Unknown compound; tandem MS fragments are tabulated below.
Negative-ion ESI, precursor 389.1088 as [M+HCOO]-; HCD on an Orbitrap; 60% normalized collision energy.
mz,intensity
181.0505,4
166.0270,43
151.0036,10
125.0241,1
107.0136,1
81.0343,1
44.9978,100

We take [M+HCOO]-, so the intact neutral weighs 389.1088 - 44.9982 = 344.1106 Da.
5 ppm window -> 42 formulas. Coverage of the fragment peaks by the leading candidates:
C15H20O9 -0.4 ppm, 100%
C16H24O4S2 -2.9 ppm, 100%
C12H12N10O3 +3.5 ppm, 100%
C16H16N4O5 -4.3 ppm, 100%
Tied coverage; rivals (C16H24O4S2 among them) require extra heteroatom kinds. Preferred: C15H20O9, -0.4 ppm, RDBE 6.
What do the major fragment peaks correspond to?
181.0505 C9H9O4-, loss of C7H12O7
166.0270 C8H6O4-, loss of C8H15O7
44.9978 CHO2-, loss of C15H20O9
Fragment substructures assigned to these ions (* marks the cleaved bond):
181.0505 *Oc1ccc(C(=O)OC)cc1OC
Solution: Methyl vanillate glucoside (C15H20O9), SMILES O(C)c1cc(C(=O)OC)ccc1OC1OC(CO)C(O)C(O)C1O.
Is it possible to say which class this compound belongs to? Tannins
